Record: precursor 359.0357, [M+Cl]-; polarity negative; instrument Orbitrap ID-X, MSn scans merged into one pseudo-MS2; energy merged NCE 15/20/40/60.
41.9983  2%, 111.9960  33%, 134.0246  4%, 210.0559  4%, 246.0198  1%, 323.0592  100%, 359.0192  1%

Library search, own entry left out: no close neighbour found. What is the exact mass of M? 324.0666. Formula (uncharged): C18H13ClN2O2. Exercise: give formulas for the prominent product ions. 323.0592 C18H12ClN2O2-; 210.0559 C13H8NO2-; 134.0246 C7H4NO2-; 111.9960 C5H3ClN-. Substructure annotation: amide, benzene ring, pyridine, aryl chloride. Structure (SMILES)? O=C(Nc1ccc(Oc2ccccc2)cc1)c1ccnc(Cl)c1.
